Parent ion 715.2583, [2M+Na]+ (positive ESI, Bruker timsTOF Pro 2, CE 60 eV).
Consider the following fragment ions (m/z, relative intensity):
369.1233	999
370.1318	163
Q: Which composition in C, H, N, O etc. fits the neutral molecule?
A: C18H22N2O3S
